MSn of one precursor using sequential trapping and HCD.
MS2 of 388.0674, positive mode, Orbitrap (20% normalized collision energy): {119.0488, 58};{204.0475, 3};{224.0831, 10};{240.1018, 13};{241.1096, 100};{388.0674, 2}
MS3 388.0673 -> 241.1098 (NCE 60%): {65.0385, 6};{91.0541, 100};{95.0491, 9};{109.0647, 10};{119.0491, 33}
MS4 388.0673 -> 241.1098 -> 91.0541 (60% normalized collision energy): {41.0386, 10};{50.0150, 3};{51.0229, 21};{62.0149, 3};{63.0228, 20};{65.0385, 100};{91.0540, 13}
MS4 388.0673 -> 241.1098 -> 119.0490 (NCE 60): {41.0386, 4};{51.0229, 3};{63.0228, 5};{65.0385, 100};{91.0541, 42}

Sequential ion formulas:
C19H18NO4S2+ -(C4H3O2S2)-> C15H15NO2+ -(C8H8NO2)-> C7H7+
C19H18NO4S2+ -(C4H3O2S2)-> C15H15NO2+ -(C7H8NO)-> C8H7O+
adduct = [M+H]+
formula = C19H17NO4S2
smiles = COc1ccc(N(C(=O)c2ccccc2C)S(=O)(=O)c2cccs2)cc1
